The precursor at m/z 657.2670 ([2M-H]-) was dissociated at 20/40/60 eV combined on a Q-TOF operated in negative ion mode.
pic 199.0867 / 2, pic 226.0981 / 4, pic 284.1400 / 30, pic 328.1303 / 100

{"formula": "C17H19N3O4", "smiles": "Cc1cnn(-c2ccc(C(=O)N3CCOCC3CC(=O)O)cc2)c1"}
